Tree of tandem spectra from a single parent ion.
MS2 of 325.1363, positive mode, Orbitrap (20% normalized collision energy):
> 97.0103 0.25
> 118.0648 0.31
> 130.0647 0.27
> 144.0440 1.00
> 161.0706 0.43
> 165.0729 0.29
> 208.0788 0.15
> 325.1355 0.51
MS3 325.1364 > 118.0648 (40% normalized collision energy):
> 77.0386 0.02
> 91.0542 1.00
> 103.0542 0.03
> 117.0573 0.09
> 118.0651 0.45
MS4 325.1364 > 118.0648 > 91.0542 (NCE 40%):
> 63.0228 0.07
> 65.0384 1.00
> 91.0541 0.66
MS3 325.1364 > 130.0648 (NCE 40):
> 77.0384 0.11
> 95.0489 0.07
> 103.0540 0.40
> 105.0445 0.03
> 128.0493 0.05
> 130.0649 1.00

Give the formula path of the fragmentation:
C19H21N2OS+ -(C11H13NOS)-> C8H8N+ -(CHN)-> C7H7+
Anyone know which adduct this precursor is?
[M+H]+
Empirical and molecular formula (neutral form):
C19H20N2OS
Structural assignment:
c1ccc2[nH]c(C(=O)NCC3(c4ccsc4)CCCC3)cc2c1
